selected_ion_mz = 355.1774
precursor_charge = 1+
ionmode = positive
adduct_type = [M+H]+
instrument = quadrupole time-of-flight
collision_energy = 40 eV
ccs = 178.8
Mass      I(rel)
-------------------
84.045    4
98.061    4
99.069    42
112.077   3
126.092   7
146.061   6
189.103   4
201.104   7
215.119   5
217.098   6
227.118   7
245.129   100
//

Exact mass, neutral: 354.1692
What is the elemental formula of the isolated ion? C19H23N4O3+
Formula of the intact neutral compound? C19H22N4O3
Output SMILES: CC1OCCN(CCOc2ccccc2C#N)C1c1nc(C2CC2)no1
